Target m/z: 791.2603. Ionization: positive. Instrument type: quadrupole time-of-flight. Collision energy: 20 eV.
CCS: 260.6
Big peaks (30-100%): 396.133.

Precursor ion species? [2M+H]+. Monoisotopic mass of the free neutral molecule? 395.1257. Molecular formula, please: C19H17F4N3O2. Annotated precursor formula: C38H35F8N6O4+. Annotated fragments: 396.133 C19H18F4N3O2+.
